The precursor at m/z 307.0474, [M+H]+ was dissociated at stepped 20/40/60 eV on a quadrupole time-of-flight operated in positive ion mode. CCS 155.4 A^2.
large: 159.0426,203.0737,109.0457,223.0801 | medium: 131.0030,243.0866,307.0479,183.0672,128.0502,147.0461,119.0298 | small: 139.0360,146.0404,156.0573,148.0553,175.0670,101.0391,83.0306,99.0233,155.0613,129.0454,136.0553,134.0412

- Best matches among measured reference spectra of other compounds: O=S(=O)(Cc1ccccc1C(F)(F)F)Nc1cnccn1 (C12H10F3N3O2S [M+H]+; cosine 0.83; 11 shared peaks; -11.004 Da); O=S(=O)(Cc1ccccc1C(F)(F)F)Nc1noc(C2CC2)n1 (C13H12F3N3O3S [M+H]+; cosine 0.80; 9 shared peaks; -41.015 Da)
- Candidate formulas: C10H9F3N4O2S (+1.0 ppm), C13H11FN4S2 (-2.6 ppm), C10H21Cl2O2PS (+7.9 ppm), C10H6F4N4O3 (+8.2 ppm); 76 CHNOPSFCl formulas within 10 ppm
- Candidate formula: C10H9F3N4O2S
- Formula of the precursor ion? C10H10F3N4O2S+
- Major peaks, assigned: 159.0426 C8H6F3+, 131.0030 C2H3N4OS+
- Give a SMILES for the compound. O=S(=O)(Cc1ccccc1C(F)(F)F)Nc1nnc[nH]1
